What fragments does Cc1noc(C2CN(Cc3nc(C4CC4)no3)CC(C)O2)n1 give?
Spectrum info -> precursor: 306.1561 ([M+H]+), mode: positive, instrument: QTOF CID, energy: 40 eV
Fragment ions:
strong (>30%): 196.1085 112.0760
medium (5-30%): 69.0454 111.0559 84.0814 83.0247
weak (<5%): 70.0658 138.1034 86.0607 84.0453 110.0605
